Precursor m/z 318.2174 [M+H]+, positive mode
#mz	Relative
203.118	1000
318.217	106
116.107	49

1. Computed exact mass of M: 317.2103
2. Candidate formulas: C18H27N3O2 (-0.6 ppm), C11H27N9S (-2.8 ppm), C11H24FN9O (+4.2 ppm); 7 CHNOPSFCl formulas within 5 ppm
3. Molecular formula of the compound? C18H27N3O2
4. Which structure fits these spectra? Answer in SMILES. CC1COCCN(C(=O)Nc2ccccc2N2CCCCC2)C1
5. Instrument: Orbitrap ID-X
6. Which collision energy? 20% (normalized)
